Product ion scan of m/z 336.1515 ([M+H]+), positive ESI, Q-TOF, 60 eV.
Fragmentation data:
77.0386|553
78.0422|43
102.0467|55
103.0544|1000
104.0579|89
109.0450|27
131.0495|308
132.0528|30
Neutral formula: C20H18FN3O. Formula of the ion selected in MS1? C20H19FN3O+. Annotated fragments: 131.0495 C9H7O+; 103.0544 C8H7+; 77.0386 C6H5+. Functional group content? amide, benzene ring, pyrazole, aryl fluoride. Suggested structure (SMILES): c1cc(CCNC(=O)c2ccc(C=C)cc2)nn1-c1ccc(F)cc1. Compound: 4-ethenyl-N-{2-[1-(4-fluorophenyl)-1H-pyrazol-3-yl]ethyl}benzamide.
